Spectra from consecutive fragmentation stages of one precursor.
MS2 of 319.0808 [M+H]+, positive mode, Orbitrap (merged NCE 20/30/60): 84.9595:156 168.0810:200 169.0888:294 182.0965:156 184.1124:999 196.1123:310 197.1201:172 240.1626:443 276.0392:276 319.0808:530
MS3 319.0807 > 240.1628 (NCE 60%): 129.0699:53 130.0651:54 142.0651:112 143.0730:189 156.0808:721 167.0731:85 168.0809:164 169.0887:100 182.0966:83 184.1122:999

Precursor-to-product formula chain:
C16H20BrN2+ -(Br)-> C16H20N2+
Formula: C16H19BrN2
Name: Antidepressant agent 1
Smiles: CCN1CCn2c3c(c4cc(Br)ccc42)CCCC31
